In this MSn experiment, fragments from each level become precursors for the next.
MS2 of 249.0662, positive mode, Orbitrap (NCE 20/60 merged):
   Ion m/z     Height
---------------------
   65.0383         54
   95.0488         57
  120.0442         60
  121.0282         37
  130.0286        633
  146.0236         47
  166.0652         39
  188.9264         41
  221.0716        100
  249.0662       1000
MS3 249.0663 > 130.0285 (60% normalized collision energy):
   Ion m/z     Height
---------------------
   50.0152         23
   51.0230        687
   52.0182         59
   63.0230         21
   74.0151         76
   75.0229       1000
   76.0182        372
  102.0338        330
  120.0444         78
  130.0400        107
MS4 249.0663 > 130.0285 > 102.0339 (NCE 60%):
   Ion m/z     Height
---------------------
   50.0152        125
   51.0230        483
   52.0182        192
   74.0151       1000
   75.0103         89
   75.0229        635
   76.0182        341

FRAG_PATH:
C15H9N2O2+ -(C7H5NO)-> C8H4NO+ -(CO)-> C7H4N+
1. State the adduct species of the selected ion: [M+H]+
2. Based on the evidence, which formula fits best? C15H8N2O2
3. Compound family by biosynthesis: Alkaloids > Anthranilic acid alkaloids
4. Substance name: Tryptanthrin
5. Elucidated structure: O=C1c2ccccc2-n2c1nc1ccccc1c2=O
